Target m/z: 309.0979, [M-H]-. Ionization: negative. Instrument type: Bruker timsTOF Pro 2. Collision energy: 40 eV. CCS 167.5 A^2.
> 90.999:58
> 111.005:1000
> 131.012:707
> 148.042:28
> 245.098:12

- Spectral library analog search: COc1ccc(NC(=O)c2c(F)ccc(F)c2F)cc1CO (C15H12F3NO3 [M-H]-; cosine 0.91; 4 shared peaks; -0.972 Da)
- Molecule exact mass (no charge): 310.1041
- Formulas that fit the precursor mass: C16H17ClF2N2 (+1.1 ppm), C14H13F3N4O (+3.3 ppm), C12H10N10O (+4.1 ppm), C15H22Cl2F2 (-4.8 ppm); 47 CHNOPSFCl formulas within 10 ppm
- State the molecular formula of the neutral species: C14H13F3N4O
- Structure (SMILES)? Cc1nnc(CNC(=O)c2cc(F)c(F)cc2F)n1C1CC1
